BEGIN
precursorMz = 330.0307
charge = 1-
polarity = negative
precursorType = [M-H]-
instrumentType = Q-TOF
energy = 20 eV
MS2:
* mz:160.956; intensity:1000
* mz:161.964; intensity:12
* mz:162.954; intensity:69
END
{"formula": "C14H15Cl2NO4", "precursor_ion": "C14H14Cl2NO4-", "fragments": "160.956 C6H3Cl2O-", "smiles": "O=C(O)C1CCCCN1C(=O)COc1cc(Cl)cc(Cl)c1", "name": "1-[2-(3,5-dichlorophenoxy)acetyl]piperidine-2-carboxylic acid"}
